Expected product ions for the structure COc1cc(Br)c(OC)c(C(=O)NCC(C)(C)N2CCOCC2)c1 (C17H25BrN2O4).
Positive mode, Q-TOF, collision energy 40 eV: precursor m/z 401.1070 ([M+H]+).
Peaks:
88.0759:6[C4H10NO+] 242.9656:100[C9H8BrO3+] 314.0396:6[C13H17BrNO3+]
